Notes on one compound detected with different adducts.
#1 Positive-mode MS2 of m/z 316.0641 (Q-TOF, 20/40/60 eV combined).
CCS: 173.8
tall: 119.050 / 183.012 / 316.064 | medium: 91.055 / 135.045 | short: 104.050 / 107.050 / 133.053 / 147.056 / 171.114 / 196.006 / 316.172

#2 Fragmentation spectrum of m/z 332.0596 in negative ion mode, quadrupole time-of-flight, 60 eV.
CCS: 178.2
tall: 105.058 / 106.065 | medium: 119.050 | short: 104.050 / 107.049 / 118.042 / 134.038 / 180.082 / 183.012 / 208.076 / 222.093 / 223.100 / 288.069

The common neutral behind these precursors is 333.0674 from 316.0641 as [M+H-H2O]+; 333.0669 from 332.0596 as [M-H]-.
formula: C16H15NO5S
fragments: from the [M-H]- precursor, 119.050 C8H7O-; 118.042 C8H6O-; 106.065 C7H8N-
name: 4-(2,3-dihydro-1-benzofuran-5-sulfonamido)-2-methylbenzoic acid
smiles: c1c(S(=O)(=O)Nc2ccc(C(=O)O)c(C)c2)ccc2c1CCO2
